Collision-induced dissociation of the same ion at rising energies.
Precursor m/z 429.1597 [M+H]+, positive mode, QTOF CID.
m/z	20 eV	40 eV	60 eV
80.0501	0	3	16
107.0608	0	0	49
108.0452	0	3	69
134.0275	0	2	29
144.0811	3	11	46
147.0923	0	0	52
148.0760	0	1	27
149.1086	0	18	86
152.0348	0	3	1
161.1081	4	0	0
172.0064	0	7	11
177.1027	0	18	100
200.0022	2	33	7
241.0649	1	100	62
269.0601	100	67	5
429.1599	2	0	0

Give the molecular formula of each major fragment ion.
200.0022 C7H6NO4S+, 172.0064 C6H6NO3S+, 144.0811 C10H10N+, 134.0275 C4H8NO2S+, 108.0452 C6H6NO+, 107.0608 C6H7N2+, 80.0501 C5H6N+
What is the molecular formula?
C21H24N4O4S
Structure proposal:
O=C(Cn1cc(S(=O)(=O)N2CCCC2)ccc1=O)NCCc1c[nH]c2ccccc12
